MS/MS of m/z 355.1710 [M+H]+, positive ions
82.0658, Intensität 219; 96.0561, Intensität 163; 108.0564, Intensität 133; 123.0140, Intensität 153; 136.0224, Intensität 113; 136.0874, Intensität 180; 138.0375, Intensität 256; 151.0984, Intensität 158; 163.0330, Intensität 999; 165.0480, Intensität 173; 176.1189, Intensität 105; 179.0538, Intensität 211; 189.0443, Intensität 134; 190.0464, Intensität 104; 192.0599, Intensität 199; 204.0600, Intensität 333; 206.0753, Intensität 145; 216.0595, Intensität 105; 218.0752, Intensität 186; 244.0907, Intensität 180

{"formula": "C18H22N6S", "fragments": "218.0752 C11H12N3S+, 204.0600 C10H10N3S+, 192.0599 C9H10N3S+, 163.0330 C8H7N2S+, 82.0658 C5H8N+", "name": "4-(4-cyclopropyl-4H-1,2,4-triazol-3-yl)-1-{2,5-dimethylthieno[2,3-d]pyrimidin-4-yl}piperidine", "smiles": "C1CC1n1cnnc1C1CCN(c2nc(C)nc3scc(C)c23)CC1", "instrument": "Bruker timsTOF Pro 2", "collision_energy": "60 eV", "ccs": "179.1"}
